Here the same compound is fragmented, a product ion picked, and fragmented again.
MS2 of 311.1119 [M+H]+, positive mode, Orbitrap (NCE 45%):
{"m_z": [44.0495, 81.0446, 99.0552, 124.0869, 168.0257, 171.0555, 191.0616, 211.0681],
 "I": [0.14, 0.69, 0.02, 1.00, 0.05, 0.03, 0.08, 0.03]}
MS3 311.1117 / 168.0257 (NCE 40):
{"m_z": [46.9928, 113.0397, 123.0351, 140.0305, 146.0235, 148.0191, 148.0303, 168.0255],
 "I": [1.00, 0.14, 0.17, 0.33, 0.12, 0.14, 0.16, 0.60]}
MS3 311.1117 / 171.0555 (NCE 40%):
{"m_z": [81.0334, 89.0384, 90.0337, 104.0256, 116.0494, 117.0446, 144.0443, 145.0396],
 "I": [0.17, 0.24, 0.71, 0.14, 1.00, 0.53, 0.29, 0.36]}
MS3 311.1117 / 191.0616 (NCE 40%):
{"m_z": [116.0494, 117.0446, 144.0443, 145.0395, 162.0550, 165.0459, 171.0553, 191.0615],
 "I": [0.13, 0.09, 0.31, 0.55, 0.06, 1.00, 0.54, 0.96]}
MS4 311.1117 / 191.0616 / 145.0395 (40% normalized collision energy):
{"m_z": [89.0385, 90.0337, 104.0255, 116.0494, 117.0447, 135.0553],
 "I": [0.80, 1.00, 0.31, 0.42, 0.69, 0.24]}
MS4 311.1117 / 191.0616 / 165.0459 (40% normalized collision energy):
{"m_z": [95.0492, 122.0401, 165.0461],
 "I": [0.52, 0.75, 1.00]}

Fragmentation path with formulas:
C14H14F3N4O+, minus C6H10FN3 gives C8H4F2NO+
C14H14F3N4O+, minus C4H6F2N2 gives C10H8FN2O+, minus C2H3F gives C8H5N2O+
C14H14F3N4O+, minus C4H6F2N2 gives C10H8FN2O+, minus C2H2 gives C8H6FN2O+
{"formula": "C14H13F3N4O", "smiles": "O=C(Nc1ccccc1C(F)(F)F)N1CCn2cncc2C1"}
